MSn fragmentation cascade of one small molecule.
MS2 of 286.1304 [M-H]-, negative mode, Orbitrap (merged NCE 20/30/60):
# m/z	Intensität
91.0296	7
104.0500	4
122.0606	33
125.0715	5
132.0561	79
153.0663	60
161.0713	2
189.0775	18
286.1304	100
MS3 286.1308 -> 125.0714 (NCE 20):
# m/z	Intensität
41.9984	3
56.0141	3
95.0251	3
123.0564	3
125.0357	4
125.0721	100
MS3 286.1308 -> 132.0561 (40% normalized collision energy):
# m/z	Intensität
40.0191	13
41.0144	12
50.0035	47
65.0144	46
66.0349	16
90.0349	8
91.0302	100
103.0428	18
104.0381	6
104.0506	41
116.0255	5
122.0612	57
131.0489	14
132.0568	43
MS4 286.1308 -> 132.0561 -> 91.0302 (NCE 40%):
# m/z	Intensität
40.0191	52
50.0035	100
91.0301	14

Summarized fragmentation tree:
C14H16N5O2- -(C8H7N3O)-> C6H9N2O-
C14H16N5O2- -(C7H10N2O2)-> C7H6N3- -(C2H3N)-> C5H3N2-
Question: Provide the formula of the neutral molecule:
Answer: C14H17N5O2
Question: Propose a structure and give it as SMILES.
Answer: O=C(CNC(=O)C1CCCN1)Nc1ccc2cn[nH]c2c1
